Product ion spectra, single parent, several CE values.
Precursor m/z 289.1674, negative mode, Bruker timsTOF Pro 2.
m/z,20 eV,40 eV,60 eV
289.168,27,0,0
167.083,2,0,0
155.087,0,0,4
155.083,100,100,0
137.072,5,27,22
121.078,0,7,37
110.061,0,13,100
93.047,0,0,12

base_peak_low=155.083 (C7H11N2O2-); base_peak_high=110.061 (C6H8NO-)
ADDUCT: [M-H]-
FRAGMENTS: 155.083 C7H11N2O2-, 137.072 C7H9N2O-, 121.078 C7H9N2-, 110.061 C6H8NO-, 93.047 C5H5N2-
FORMULA: C15H22N4O2
SMILES: CC1CC(=O)NC(C(=O)NCc2[nH]nc3c2CCCC3)C1
